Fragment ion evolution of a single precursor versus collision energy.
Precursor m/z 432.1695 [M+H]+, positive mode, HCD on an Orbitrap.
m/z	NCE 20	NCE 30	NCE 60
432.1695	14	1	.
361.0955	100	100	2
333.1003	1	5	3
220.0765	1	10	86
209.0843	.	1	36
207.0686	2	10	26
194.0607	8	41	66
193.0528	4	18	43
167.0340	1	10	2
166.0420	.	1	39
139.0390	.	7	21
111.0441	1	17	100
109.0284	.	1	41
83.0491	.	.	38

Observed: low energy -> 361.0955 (C18H18ClN2O4+) base peak; high energy -> 111.0441 (C6H7O2+) base peak.
fragments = 361.0955 C18H18ClN2O4+, 209.0843 C11H14ClN2+, 207.0686 C11H12ClN2+, 193.0528 C10H10ClN2+, 167.0340 C8H7O4+, 166.0420 C9H9ClN+, 139.0390 C7H7O3+, 111.0441 C6H7O2+
formula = C22H26ClN3O4
smiles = O=C(COc1coc(CN2CCN(c3cccc(Cl)c3)CC2)cc1=O)N1CCCC1
